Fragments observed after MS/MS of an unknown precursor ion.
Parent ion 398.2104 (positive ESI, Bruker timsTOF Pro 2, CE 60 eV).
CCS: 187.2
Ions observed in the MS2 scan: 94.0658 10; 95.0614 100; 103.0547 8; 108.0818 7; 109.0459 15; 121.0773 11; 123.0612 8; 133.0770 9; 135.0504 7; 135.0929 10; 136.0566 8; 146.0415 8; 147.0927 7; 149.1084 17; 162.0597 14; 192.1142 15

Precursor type [M+H]+; M(neutral) = 398.2104 - 1.0073 = 397.2031 Da.
At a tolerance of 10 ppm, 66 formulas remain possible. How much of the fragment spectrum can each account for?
C20H24FN7O +1.2 ppm, 97%
C17H25F2N7O2 -1.7 ppm, 100%
C18H29FN5O2P -2.9 ppm, 100%
C19H28FN3O5 +4.6 ppm, 97%
Fragment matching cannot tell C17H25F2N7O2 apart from C20H24FN7O; the correct formula is C20H24FN7O (+1.2 ppm, RDBE 12).
Annotated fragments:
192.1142 C10H14N3O+, loss of C10H11FN4
146.0415 C9H5FN+, loss of C11H20N6O
123.0612 C8H8F+, loss of C12H17N7O
109.0459 C7H6F+, loss of C13H19N7O; fluorobenzyl
103.0547 C8H7+, loss of C12H18FN7O
Assigned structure Cc1nnnn1C(Cc1ccc(F)cc1)C(=O)N1CCC(Cc2cnn(C)c2)C1; molecular formula C20H24FN7O.
